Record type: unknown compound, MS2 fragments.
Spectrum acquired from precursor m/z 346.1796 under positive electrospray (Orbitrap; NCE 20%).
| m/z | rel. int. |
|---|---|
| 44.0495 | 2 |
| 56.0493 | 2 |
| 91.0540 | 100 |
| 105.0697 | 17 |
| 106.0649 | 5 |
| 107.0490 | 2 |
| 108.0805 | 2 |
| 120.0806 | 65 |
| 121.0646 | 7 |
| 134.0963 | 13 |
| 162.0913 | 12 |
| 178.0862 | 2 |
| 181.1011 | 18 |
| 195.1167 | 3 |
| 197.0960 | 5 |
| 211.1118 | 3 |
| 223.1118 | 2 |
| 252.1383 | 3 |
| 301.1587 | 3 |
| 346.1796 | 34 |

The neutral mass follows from [M+H]+ as 346.1796 - 1.0073 = 345.1723 Da.
23 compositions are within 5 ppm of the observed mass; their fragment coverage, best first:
C13H21F2N7O2 -0.5 ppm, 100%
C23H23NO2 -1.6 ppm, 100%
C20H24FNO3 -4.9 ppm, 99%
C16H20FN7O +2.9 ppm, 98%
Tied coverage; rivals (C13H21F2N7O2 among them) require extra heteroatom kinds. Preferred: C23H23NO2, -1.6 ppm, RDBE 13.
Consistent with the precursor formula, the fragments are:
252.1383 C17H18NO+, loss of C6H6O
181.1011 C14H13+, loss of C9H11NO2
162.0913 C10H12NO+, loss of C13H12O
134.0963 C9H12N+, loss of C14H12O2
121.0646 C8H9O+, loss of C15H15NO
120.0806 C8H10N+, loss of C15H14O2
106.0649 C7H8N+, loss of C16H16O2
105.0697 C8H9+, loss of C15H15NO2
91.0540 C7H7+, loss of C16H17NO2; benzyl/tropylium
The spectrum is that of N,N-dibenzyl-2-phenoxypropanamide, C23H23NO2, SMILES CC(Oc1ccccc1)C(=O)N(Cc1ccccc1)Cc1ccccc1.
